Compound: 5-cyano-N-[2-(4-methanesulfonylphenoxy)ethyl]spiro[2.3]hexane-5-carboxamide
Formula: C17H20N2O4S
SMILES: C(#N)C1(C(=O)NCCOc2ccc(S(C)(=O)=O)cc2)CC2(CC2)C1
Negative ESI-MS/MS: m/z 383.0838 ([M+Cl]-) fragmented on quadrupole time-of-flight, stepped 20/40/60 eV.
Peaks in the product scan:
[92.0266,6]; [108.0213,7]; [155.9894,19]; [171.0123,100]; [383.0846,4]
